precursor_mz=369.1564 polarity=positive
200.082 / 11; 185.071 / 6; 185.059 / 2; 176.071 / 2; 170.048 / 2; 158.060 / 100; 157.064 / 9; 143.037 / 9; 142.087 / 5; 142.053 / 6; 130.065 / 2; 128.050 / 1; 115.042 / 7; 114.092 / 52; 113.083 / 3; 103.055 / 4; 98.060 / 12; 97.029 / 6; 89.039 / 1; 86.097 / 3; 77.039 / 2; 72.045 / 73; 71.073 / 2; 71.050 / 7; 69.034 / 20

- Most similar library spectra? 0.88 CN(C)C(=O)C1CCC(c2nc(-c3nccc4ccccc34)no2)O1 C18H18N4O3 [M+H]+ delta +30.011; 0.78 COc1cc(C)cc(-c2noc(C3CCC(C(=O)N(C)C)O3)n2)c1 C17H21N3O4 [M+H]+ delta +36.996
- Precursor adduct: [M+H]+
- Neutral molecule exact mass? 368.1485
- Candidate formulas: C16H29FO4S2 (0.0 ppm), C19H20N4O4 (+1.8 ppm), C11H21F5N4O4 (+2.2 ppm), C16H30ClFN2S2 (-8.6 ppm); 83 CHNOPSFCl formulas within 10 ppm
- What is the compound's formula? C19H20N4O4
- Please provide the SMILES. COc1ccc2nc(-c3noc(C4CCC(C(=O)N(C)C)O4)n3)ccc2c1
- Which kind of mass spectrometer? Bruker timsTOF Pro 2
- Energy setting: 60 eV
- CCS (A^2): 181.1
